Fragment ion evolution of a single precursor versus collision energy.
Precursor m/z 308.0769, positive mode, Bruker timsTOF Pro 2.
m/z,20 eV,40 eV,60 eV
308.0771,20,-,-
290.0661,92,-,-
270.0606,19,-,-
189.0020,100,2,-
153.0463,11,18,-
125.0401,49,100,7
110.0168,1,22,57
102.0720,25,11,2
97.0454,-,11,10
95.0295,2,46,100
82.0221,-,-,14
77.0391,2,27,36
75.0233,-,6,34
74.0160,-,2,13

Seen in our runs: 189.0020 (C7H6FO3S+) tops the low-energy scan, 95.0295 (C6H4F+) tops the high-energy scan.
adduct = [M+H]+
fragments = 290.0661 C12H14F2NO3S+, 189.0020 C7H6FO3S+, 153.0463 C4H11NO3S+, 125.0401 C7H6FO+, 110.0168 C6H3FO+, 102.0720 C5H9FN+, 95.0295 C6H4F+, 77.0391 C6H5+
formula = C12H15F2NO4S
smiles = COc1cc(S(=O)(=O)N2CC(F)CC2CO)ccc1F
